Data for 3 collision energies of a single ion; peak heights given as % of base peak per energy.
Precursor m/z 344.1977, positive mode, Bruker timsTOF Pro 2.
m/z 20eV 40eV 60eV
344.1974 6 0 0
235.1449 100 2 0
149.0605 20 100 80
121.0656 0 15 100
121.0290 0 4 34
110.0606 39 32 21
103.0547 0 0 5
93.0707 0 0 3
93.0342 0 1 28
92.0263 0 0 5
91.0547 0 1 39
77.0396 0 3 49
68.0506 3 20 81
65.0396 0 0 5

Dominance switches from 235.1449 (C13H19N2O2+) to 121.0656 (C8H9O+) across the collision energy range.
What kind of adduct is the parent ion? [M+H]+
What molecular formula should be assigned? C19H25N3O3
Structure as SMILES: CCOc1cccc(C(=O)N2CCN(Cc3c(C)noc3C)CC2)c1
What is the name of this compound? 1-[(3,5-dimethyl-1,2-oxazol-4-yl)methyl]-4-(3-ethoxybenzoyl)piperazine
